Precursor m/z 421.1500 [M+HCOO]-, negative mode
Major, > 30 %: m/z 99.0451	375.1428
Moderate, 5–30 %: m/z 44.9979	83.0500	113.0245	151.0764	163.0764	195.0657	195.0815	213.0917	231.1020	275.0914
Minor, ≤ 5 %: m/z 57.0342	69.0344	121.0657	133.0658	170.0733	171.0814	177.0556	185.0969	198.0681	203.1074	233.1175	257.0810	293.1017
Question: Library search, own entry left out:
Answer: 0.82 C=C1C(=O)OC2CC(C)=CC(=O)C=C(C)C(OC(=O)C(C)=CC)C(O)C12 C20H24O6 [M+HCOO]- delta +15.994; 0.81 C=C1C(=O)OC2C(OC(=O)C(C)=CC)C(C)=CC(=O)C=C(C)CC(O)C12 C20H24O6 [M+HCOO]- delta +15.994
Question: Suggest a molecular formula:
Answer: C20H24O7
Question: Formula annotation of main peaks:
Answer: 375.1428 C20H23O7-, 99.0451 C5H7O2-, 44.9979 CHO2-
Question: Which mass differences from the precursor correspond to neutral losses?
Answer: CH2O2 (formic acid from the adduct) to 375.1428
Question: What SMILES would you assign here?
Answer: C=C1C(=O)CC2OC2(C)CC2OC(=O)C(=C)C2C(O)C1OC(=O)C(C)=CC
Question: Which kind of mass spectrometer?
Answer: Orbitrap ID-X
Question: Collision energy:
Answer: stepped or merged NCE 15/20/60
